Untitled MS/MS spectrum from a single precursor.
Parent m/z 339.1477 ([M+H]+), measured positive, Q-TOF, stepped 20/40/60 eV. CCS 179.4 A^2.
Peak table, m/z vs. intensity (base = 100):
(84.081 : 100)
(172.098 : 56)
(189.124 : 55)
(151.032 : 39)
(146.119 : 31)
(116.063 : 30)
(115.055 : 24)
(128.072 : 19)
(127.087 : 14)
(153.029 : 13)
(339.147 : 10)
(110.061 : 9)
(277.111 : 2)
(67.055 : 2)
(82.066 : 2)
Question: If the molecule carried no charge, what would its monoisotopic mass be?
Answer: 338.1397
Question: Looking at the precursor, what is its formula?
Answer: C17H24ClN2O3+
Question: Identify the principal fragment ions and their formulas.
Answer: 189.124 C8H17N2O3+, 172.098 C8H14NO3+, 84.081 C5H10N+
Question: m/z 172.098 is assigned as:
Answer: C8H14NO3+
Question: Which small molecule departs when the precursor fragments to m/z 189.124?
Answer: C9H7Cl
Question: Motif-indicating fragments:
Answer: 84.081 = tetrahydropyridinium (piperidine type)
Question: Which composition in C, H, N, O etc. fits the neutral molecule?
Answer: C17H23ClN2O3
Question: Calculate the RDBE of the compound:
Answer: 7
Question: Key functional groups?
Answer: alcohol, urea, benzene ring, piperidine, aryl chloride
Question: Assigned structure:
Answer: O=C(NC1CCc2c(Cl)cccc21)N1CCCC(OCCO)C1
